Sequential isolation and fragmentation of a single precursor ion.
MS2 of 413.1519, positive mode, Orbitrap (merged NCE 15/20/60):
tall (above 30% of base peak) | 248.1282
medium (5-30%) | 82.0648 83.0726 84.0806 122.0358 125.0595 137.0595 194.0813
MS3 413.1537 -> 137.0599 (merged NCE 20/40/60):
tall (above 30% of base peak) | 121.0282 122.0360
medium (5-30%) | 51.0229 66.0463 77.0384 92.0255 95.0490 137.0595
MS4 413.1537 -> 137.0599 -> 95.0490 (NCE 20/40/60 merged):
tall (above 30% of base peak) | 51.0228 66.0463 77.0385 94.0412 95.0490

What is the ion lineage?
C22H25N2O4S+ -(C14H16N2O2S)-> C8H9O2+ -(C2H2O)-> C6H7O+
Adduct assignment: [M+H]+
So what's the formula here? C22H24N2O4S
SMILES: COc1ccccc1OCC(=O)N1CCC(Oc2nc3c(C)cccc3s2)CC1
